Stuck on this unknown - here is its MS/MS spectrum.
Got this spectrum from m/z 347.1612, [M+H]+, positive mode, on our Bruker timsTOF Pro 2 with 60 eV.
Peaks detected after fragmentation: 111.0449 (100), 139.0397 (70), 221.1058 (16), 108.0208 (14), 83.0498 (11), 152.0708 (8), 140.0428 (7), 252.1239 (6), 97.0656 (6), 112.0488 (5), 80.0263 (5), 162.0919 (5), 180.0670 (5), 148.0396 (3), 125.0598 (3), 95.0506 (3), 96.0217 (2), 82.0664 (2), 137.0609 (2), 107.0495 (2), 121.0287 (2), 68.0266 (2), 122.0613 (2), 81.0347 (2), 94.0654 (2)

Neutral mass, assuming [M+H]+: 347.1612 - 1.0073 = 346.1539 Da.
Formula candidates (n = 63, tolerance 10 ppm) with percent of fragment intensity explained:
C15H23FN2O6 -0.3 ppm, 97%
C11H22N8O3S +1.1 ppm, 97%
C18H22N2O5 +3.0 ppm, 98%
C16H24F2N2O2S +3.7 ppm, 98%
C16H19FN6O2 -4.1 ppm, 97%
Equal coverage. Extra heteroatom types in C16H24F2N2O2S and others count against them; C18H22N2O5 stands (+3.0 ppm, RDBE 9).
Candidate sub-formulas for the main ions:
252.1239 C13H18NO4+, loss of C5H5NO
152.0708 C8H10NO2+, loss of C10H13NO3
139.0397 C7H7O3+, loss of C11H16N2O2
111.0449 C6H7O2+, loss of C12H16N2O3
108.0208 C6H4O2+, loss of C12H19N2O3
97.0656 C6H9O+, loss of C12H14N2O4
83.0498 C5H7O+, loss of C13H16N2O4
The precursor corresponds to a C18H22N2O5 species with structure COCc1ccc(C(=O)N2CC(OC)CC2COc2cccnc2)o1.
